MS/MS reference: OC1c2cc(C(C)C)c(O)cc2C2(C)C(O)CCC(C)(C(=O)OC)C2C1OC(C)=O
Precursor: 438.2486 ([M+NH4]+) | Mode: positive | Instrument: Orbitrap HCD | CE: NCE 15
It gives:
(403.2120,56)|(371.1855,8)|(361.2011,35)|(343.1906,22)
(329.1749,6)|(325.1800,100)|(311.1646,60)|(283.1697,72)
(265.1589,16)|(239.1489,11)
